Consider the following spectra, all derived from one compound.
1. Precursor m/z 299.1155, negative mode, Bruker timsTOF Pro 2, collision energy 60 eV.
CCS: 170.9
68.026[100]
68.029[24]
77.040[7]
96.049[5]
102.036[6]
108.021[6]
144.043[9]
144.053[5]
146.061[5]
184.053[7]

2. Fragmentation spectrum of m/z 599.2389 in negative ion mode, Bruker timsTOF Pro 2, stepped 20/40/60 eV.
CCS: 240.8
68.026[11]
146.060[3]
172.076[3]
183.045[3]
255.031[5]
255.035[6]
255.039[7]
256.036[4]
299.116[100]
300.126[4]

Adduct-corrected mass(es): 300.1228 from 299.1155 as [M-H]-; 300.1231 from 599.2389 as [2M-H]-.
{"formula": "C15H16N4O3", "fragments": "from the [M-H]- precursor, 146.061 C9H8NO-; 102.036 C7H4N-; 77.040 C6H5-; 68.026 C2H2N3-", "name": "3-{2-[(1H-1,2,4-triazol-1-yl)methyl]pyrrolidine-1-carbonyl}benzoic acid", "smiles": "O=C(O)c1cccc(C(=O)N2CCCC2Cn2cncn2)c1"}
